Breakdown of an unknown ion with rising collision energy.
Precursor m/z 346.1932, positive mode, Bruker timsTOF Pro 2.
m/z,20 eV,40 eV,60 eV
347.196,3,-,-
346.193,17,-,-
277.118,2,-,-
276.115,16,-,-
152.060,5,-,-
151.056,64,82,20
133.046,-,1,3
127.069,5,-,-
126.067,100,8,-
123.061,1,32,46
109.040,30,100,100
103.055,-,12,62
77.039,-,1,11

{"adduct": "[M+H]+", "formula": "C19H24FN3O2", "smiles": "CCC(CC)n1nc(C)cc1C(=O)NC1CCOc2ccc(F)cc21"}
